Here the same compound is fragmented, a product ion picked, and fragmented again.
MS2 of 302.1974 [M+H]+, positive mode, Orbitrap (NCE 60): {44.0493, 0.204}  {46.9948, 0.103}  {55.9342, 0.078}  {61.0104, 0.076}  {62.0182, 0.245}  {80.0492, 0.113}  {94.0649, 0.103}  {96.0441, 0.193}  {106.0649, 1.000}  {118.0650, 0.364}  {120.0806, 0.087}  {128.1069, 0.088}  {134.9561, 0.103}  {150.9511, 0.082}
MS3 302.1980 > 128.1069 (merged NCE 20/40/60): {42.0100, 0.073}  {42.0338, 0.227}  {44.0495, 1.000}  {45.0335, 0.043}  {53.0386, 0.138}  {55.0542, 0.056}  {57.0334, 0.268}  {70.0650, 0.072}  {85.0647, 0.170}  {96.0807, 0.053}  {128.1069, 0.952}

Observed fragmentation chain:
C16H24N5O+ -(C9H10N4)-> C7H14NO+
- Formula: C16H23N5O
- Connectivity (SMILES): COC1CCN(Cc2cn(CCc3ccccn3)nn2)CC1
